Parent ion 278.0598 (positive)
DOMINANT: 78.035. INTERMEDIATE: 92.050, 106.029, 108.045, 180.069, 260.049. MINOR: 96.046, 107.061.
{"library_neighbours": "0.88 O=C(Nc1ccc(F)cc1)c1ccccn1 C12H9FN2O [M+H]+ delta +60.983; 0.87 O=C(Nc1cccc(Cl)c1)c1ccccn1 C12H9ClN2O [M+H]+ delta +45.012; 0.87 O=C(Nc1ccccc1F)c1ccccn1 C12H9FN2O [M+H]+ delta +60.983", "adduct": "[M+H]+", "neutral_mass": "277.0521", "formula": "C12H11N3O3S", "fragments": "260.049 C12H10N3O2S+, 180.069 C12H8N2+, 108.045 C6H6NO+, 106.029 C6H4NO+, 92.050 C6H6N+, 78.035 C5H4N+", "smiles": "NS(=O)(=O)c1ccc(NC(=O)c2ccccn2)cc1", "name": "N-(4-sulfamoylphenyl)pyridine-2-carboxamide", "instrument": "Bruker timsTOF Pro 2", "collision_energy": "40 eV", "ccs": "169.2"}
